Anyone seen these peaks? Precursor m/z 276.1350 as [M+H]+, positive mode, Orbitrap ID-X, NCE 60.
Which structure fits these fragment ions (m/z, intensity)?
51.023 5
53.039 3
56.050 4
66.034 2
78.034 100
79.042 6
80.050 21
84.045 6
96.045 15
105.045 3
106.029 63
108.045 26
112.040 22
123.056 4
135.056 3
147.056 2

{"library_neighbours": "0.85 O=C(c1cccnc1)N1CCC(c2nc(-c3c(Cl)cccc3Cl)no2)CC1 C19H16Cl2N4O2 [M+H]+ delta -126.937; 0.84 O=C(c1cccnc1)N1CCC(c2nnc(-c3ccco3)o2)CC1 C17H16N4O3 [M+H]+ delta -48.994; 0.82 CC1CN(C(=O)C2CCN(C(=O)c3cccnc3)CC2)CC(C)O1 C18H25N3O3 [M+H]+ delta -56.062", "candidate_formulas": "C6H19ClFN7O2 (+1.6 ppm), C14H17N3O3 (+2.7 ppm), C11H21ClF3NO (+4.9 ppm); 8 CHNOPSFCl formulas within 5 ppm", "formula": "C14H17N3O3", "fragments": "112.040 C5H6NO2+, 108.045 C6H6NO+, 106.029 C6H4NO+, 80.050 C5H6N+, 78.034 C5H4N+", "groups": "amide, imide, pyridine", "smiles": "CCCN(C(=O)c1cccnc1)C1CC(=O)N(C)C1=O", "name": "N-(1-methyl-2,5-dioxopyrrolidin-3-yl)-N-propylpyridine-3-carboxamide"}
